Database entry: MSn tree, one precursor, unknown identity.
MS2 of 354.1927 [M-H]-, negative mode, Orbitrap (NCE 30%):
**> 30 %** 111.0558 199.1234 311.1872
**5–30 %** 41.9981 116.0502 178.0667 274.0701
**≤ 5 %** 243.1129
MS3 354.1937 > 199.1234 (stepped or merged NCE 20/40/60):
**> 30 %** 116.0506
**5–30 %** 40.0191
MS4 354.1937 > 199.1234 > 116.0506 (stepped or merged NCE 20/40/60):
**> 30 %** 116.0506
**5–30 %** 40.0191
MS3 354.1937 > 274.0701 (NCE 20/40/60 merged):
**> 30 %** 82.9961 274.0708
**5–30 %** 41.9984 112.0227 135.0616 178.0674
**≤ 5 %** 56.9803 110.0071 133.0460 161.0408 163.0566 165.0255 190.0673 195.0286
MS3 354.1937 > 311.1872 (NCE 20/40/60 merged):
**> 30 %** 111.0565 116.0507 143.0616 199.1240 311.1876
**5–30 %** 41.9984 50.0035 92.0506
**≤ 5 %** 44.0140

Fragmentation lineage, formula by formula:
C19H24N5O2- -(C6H9N3O2)-> C13H15N2-
C19H24N5O2- -(CHNO)-> C18H23N4O-
1. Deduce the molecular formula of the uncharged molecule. C19H25N5O2
2. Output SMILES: CC(C)(C)c1nn(-c2ccccc2)cc1C(=O)NC1CCN(C(N)=O)C1
